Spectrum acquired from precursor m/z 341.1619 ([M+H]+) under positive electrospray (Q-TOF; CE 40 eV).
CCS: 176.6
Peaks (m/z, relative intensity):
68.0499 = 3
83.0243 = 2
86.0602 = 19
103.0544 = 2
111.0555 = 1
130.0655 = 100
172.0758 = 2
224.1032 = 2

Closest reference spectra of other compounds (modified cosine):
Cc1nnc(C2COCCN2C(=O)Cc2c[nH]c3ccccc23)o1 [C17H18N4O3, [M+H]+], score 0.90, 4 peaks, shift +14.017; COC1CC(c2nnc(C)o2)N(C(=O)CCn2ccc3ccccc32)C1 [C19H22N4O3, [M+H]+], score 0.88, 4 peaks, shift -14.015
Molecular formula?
C18H20N4O3
Product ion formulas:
130.0655 C9H8N+; 86.0602 C4H8NO+; 68.0499 C4H6N+
Precursor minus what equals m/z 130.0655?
C9H13N3O3
Contained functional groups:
amide, alcohol, benzene ring, indole, pyrrolidine
Which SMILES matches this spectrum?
Cc1noc(C2CC(O)CN2C(=O)CCn2ccc3ccccc32)n1
